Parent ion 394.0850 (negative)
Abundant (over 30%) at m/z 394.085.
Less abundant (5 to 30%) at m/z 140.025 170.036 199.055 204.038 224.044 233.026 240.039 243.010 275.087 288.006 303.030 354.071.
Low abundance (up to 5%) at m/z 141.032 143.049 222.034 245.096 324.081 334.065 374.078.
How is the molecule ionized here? [M-H]-
From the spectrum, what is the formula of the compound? C18H16F3N3O2S
Precursor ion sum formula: C18H15F3N3O2S-
What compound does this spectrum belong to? 6-methanesulfonyl-N-(1,1,1-trifluoro-3-phenylpropan-2-yl)quinazolin-4-amine
Top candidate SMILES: CS(=O)(=O)c1ccc2ncnc(NC(Cc3ccccc3)C(F)(F)F)c2c1
Instrument: Bruker timsTOF Pro 2
CE: 20/40/60 eV combined
CCS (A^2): 185.9
